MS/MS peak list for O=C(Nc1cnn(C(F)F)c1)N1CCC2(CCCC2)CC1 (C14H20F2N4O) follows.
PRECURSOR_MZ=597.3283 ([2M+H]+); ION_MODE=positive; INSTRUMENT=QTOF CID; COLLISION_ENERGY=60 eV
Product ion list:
above 30% of base peak: m/z 140.1441 166.1221 299.1674
5-30%: m/z 81.0703 123.1156
